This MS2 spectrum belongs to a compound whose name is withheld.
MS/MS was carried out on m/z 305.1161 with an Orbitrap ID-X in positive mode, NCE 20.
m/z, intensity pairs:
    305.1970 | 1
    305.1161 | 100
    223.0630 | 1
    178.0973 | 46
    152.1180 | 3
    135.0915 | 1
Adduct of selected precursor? [M+H]+
exact_mass_neutral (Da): 304.1091
What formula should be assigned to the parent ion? C15H18ClN4O+
Key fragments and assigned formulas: 178.0973 C9H12N3O+; 152.1180 C8H14N3+
Peak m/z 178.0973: C9H12N3O+
From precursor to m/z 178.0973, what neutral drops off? C6H6ClN
Elemental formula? C15H17ClN4O
What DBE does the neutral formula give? 9
What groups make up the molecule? urea; benzene ring; pyrazole; aryl chloride
Give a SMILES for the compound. Cc1cnn(CC2CN(C(=O)Nc3ccccc3Cl)C2)c1
Proper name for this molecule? N-(2-chlorophenyl)-3-[(4-methyl-1H-pyrazol-1-yl)methyl]azetidine-1-carboxamide
